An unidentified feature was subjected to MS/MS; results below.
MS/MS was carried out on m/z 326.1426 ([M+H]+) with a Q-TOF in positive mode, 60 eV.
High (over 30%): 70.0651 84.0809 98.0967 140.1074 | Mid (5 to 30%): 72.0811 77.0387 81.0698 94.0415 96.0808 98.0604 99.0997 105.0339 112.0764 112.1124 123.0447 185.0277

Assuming [M+H]+, what neutral mass results? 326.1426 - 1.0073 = 325.1353 Da.
Taking C16H23NO4S from the 38 candidates at 10 ppm (+1.7 ppm error, RDBE 6).
What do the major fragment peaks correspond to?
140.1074 C8H14NO+, loss of C8H10O3S
123.0447 C7H7O2+, loss of C9H17NO2S
112.1124 C7H14N+, loss of C9H10O4S
112.0764 C6H10NO+, loss of C10H14O3S
98.0967 C6H12N+, loss of C10H12O4S
94.0415 C6H6O+, loss of C10H18NO3S
84.0809 C5H10N+, loss of C11H14O4S
77.0387 C6H5+, loss of C10H19NO4S; phenyl
70.0651 C4H8N+, loss of C12H16O4S
Observed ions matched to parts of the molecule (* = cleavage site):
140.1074 *C(=O)N1CCCCCCC1
112.1124 *N1CCCCCCC1
94.0415 *Oc1cccc(*)c1
77.0387 *c1cccc(*)c1
We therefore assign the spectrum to C1CCCCCCN1C(=O)COc1cccc(S(C)(=O)=O)c1, a compound of formula C16H23NO4S.
